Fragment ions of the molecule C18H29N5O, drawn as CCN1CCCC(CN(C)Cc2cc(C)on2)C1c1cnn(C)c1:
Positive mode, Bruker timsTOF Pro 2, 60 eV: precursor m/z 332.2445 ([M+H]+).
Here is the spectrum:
TALL, over 30%: [96.0446 [C5H6NO+] 139.0870 [C7H11N2O+]]
MEDIUM, 5 to 30%: [81.0445 [C4H5N2+] 84.0812 [C5H10N+] 95.0604 [C5H7N2+]]
SHORT, up to 5%: [68.0132 [C3H2NO+] 94.0662 97.0759 [C5H9N2+] 123.0552 [C6H7N2O+]]
